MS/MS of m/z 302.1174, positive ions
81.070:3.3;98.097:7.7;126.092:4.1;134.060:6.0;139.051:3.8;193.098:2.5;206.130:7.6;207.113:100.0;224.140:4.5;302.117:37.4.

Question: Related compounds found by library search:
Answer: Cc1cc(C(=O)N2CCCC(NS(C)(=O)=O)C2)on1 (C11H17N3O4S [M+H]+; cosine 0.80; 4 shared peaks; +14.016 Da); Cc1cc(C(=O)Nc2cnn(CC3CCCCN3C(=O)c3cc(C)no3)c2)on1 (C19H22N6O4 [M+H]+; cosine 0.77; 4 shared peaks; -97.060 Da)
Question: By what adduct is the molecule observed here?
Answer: [M+H]+
Question: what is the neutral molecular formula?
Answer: C12H19N3O4S
Question: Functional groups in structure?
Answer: amide, sulfonamide, piperidine
Question: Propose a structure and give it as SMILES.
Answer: Cc1cc(C(=O)N2CCCCC2CNS(C)(=O)=O)on1
Question: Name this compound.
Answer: N-{[1-(3-methyl-1,2-oxazole-5-carbonyl)piperidin-2-yl]methyl}methanesulfonamide
Question: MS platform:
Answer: Bruker timsTOF Pro 2
Question: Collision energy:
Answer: 20 eV
Question: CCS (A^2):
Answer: 163.7
